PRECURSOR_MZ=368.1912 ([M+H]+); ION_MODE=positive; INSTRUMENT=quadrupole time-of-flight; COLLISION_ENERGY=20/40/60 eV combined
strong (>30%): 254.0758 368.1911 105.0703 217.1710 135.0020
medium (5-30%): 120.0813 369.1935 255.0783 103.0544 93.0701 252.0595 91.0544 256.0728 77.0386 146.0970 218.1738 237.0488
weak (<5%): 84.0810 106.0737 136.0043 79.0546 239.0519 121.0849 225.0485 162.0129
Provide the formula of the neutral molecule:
C20H25N5S
Elemental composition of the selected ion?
C20H26N5S+
How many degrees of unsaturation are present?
11
Candidate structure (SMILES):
CCN1CCN(Cc2ccccc2CNc2ncnc3sccc23)CC1
